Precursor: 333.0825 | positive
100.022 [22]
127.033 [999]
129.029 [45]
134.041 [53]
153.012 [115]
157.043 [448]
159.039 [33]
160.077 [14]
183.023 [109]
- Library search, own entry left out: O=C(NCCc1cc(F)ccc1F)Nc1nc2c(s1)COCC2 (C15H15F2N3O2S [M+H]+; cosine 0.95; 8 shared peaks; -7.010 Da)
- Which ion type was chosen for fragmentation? [M+H]+
- Monoisotopic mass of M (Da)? 332.0743
- What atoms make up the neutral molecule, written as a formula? C15H13FN4O2S
- Formula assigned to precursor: C15H14FN4O2S+
- Major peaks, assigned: 183.023 C7H7N2O2S+, 157.043 C6H9N2OS+, 153.012 C6H5N2OS+, 134.041 C8H5FN+, 127.033 C5H7N2S+
- Translate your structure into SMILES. N#Cc1ccc(F)c(CNC(=O)Nc2nc3c(s2)COCC3)c1
- MS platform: Bruker timsTOF Pro 2
- Collision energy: 40 eV
- Collision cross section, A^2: 183.9
